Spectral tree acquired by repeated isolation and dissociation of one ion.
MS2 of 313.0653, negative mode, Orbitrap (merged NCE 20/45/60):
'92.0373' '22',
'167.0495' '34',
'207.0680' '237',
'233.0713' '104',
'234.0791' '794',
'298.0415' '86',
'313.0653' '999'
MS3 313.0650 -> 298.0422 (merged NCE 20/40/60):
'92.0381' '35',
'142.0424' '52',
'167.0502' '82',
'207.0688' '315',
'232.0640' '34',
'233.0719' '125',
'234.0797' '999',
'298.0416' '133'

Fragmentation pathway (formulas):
C16H13N2O3S- -(CH3)-> C15H10N2O3S-
ADDUCT	[M-H]-
FORMULA	C16H14N2O3S
SMILES	COc1ccc(S(=O)(=O)Nc2ccncc2)c2ccccc12
